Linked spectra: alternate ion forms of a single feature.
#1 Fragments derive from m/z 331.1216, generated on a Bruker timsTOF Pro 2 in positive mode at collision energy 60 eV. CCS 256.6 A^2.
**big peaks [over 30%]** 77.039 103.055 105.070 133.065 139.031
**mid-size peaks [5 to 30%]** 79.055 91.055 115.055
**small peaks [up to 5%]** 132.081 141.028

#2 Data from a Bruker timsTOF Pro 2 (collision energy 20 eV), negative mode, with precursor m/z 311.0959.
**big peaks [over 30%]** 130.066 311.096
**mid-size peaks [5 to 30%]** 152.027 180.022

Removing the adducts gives 330.1143 from 331.1216 as [M+H]+; 330.1137 from 311.0959 as [M-H-H2O]-.
Question: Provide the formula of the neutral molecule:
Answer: C18H19ClN2O2
Question: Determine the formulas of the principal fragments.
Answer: from the [M-H-H2O]- precursor, 180.022 C9H7ClNO-; 152.027 C8H7ClN-; 130.066 C9H8N-
Question: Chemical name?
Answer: 1-[(4-chloro-3-methylphenyl)methyl]-3-(2-hydroxy-2,3-dihydro-1H-inden-1-yl)urea
Question: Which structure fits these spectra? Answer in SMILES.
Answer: O=C(NCc1ccc(Cl)c(C)c1)NC1c2ccccc2CC1O
